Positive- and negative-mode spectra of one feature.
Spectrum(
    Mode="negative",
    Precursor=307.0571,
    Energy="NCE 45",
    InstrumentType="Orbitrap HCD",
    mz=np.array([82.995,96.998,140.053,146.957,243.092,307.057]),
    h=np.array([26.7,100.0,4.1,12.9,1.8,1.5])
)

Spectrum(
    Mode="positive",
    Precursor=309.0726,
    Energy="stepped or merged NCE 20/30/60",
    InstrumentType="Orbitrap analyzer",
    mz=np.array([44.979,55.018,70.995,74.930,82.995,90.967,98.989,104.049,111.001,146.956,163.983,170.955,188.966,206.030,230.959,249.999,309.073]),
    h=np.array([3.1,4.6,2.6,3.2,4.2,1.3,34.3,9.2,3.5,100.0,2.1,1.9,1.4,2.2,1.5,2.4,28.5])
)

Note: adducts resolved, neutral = 308.0644 from 307.0571 as [M-H]-; 308.0653 from 309.0726 as [M+H]+.
{"formula": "C14H16N2O2S2", "fragments": "from the [M-H]- precursor, 82.995 C4H3S-", "smiles": "CCCN=C(NS(=O)(=O)c1cccs1)c1ccccc1"}
